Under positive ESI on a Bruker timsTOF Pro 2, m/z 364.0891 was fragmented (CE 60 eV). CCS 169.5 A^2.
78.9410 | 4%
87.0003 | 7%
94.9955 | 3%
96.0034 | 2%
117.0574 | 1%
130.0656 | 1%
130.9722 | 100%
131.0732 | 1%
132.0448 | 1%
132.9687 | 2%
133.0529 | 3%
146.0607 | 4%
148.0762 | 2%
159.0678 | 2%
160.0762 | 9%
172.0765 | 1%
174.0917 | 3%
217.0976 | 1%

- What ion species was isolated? [M+H]+
- Which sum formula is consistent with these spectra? C17H18ClN3O2S
- SMILES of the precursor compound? O=C(NCc1ccc(Cl)s1)N1CC2CC(C1)c1cccc(=O)n1C2
